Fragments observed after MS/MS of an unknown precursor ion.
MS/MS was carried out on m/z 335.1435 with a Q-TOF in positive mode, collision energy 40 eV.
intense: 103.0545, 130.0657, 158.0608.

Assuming [M+H]+, subtracting the adduct gives 335.1435 - 1.0073 = 334.1362 Da for the neutral.
Of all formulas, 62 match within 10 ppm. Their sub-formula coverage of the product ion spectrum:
C17H20ClFN4 +0.5 ppm, 100%
C12H17F3N6O2 -0.9 ppm, 100%
C7H18ClF3N10 +1.7 ppm, 100%
C15H16F2N6O +2.6 ppm, 100%
C17H22N2O3S +3.3 ppm, 100%
Fragment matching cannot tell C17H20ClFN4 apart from C17H22N2O3S; the correct formula is C17H22N2O3S (+3.3 ppm, RDBE 8).
Explaining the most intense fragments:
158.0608 C10H8NO+, loss of C7H15NO2S
130.0657 C9H8N+, loss of C8H15NO3S
Product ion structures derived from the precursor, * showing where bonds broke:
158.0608 *Cc1coc(-c2ccccc2)n1
So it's C=CCN(Cc1coc(-c2ccccc2)n1)S(=O)(=O)C(C)(C)C, which fits C17H22N2O3S.
Positional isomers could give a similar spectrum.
